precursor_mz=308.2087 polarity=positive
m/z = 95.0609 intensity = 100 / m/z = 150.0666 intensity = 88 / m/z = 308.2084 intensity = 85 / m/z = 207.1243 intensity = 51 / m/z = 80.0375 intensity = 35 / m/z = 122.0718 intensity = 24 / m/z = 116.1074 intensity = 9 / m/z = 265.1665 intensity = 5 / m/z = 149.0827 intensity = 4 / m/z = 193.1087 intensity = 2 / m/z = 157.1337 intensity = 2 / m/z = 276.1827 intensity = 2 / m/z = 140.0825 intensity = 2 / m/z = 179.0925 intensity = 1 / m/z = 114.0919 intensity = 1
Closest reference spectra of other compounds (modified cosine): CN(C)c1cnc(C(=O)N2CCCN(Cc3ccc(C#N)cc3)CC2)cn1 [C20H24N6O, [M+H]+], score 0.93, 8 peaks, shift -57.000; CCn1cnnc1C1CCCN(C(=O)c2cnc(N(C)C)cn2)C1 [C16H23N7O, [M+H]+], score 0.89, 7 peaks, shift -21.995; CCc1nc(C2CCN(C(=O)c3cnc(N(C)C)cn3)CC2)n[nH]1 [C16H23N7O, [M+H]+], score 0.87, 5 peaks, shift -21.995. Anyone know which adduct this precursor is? [M+H]+. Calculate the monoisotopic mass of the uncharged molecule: 307.2008. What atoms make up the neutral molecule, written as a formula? C15H25N5O2. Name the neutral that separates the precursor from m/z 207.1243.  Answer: C5H11NO. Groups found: amide, methoxy, tertiary amine. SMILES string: COCCN1CCCN(C(=O)c2cnc(N(C)C)cn2)CC1. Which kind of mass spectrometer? Bruker timsTOF Pro 2. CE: stepped 20/40/60 eV. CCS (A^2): 173.8.
